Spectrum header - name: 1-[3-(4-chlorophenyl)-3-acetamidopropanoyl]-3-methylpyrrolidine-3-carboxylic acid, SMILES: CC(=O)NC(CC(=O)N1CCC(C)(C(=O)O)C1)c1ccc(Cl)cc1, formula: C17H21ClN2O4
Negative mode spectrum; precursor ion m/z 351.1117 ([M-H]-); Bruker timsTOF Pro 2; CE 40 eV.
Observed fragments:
128.072 100
137.016 4
165.011 3
180.022 12
193.029 7
248.084 33
292.074 9
Collision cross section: 182.1
